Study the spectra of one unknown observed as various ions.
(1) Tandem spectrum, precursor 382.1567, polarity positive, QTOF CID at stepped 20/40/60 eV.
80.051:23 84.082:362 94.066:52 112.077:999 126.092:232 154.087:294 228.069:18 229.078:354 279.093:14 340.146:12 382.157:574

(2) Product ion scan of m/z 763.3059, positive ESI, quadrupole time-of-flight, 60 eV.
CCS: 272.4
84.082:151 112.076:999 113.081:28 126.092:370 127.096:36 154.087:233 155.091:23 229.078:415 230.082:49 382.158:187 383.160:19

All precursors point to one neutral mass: 381.1494 from 382.1567 as [M+H]+; 381.1493 from 763.3059 as [2M+H]+.
Elemental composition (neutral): C21H20FN3O3. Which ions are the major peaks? from the [M+H]+ precursor, 229.078 C13H10FN2O+, 126.092 C7H12NO+, 112.077 C6H10NO+, 84.082 C5H10N+. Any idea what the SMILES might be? CC(=O)N1CCC(C(=O)Nc2ccc3nc(-c4ccc(F)cc4)oc3c2)CC1.
